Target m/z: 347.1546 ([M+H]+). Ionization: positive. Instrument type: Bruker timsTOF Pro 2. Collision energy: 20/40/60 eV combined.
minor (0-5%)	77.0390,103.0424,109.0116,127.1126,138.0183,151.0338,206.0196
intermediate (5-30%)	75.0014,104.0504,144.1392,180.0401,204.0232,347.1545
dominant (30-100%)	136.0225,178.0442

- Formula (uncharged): C17H22N4O2S
- Elucidated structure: C1CC(C(CC)NC(=O)Nc2nc(-c3ccccc3)ns2)CCO1
